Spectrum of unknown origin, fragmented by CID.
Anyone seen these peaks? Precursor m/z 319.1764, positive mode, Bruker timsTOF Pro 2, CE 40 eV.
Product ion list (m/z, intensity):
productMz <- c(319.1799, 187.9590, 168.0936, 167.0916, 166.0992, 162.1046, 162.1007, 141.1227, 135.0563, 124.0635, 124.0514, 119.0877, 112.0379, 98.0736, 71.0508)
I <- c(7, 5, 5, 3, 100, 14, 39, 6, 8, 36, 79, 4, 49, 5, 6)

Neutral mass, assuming [M+Na]+: 319.1764 - 22.9892 = 296.1872 Da.
Of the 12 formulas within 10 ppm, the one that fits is C14H24N4O3 (+7.9 ppm, RDBE 5).
Reading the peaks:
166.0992 C8H12N3O+, loss of C6H12NNaO2
135.0563 C7H7N2O+, loss of C7H17N2NaO2
124.0635 C6H8N2O+, loss of C8H16N2NaO2
124.0514 C5H6N3O+, loss of C9H18NNaO2
112.0379 C3H7NNaO2+, loss of C11H17N3O
Which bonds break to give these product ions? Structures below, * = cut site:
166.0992 *C(=O)Nc1cc(C)n(C(C)C)n1
124.0514 *C(=O)Nc1cc(C)n(*)n1
112.0379 *NCCC(=O)O*
Compound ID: propan-2-yl 3-({[5-methyl-1-(propan-2-yl)-1H-pyrazol-3-yl]carbamoyl}amino)propanoate; molecular formula C14H24N4O3; SMILES Cc1cc(NC(=O)NCCC(=O)OC(C)C)nn1C(C)C
